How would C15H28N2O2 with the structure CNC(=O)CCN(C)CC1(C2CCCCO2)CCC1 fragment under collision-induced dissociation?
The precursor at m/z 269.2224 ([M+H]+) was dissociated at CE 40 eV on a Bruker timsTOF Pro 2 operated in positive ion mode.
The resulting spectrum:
- > 30 %: 69.070 [C5H9+]	86.060 [C4H8NO+]	93.070 [C7H9+]	196.170 [C12H22NO+]
- 5–30 %: 67.054 [C5H7+]	71.050 [C4H7O+]	72.080 [C4H10N+]	74.060 [C3H8NO+]	77.039 [C6H5+]	79.055 [C6H7+]	81.070 [C6H9+]	85.065 [C5H9O+]	91.054 [C7H7+]	97.066 [C6H9O+]	105.070 [C8H9+]	107.086 [C8H11+]	109.102 [C8H13+]	124.113 [C8H14N+]	129.104 [C6H13N2O+]	153.128 [C10H17O+]
